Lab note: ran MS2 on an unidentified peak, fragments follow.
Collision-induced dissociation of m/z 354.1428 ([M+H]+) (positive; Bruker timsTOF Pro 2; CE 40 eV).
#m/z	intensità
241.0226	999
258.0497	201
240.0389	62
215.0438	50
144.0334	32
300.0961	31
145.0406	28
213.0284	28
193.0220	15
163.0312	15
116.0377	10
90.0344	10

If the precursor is [M+H]+, then M = 354.1428 - 1.0073 = 353.1355 Da.
Of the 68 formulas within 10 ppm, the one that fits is C17H18F3N3O2 (+1.2 ppm, RDBE 9).
Major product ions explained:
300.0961 C13H13F3N3O2+, loss of C4H6
258.0497 C10H7F3N3O2+, loss of C7H12
241.0226 C10H4F3N2O2+, loss of C7H15N
240.0389 C10H5F3N3O+, loss of C7H14O
215.0438 C9H6F3N2O+, loss of C8H13NO
Confirmed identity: N-cyclobutyl-N-(propan-2-yl)-4-[5-(trifluoromethyl)-1,2,4-oxadiazol-3-yl]benzamide, C17H18F3N3O2, CC(C)N(C(=O)c1ccc(-c2noc(C(F)(F)F)n2)cc1)C1CCC1
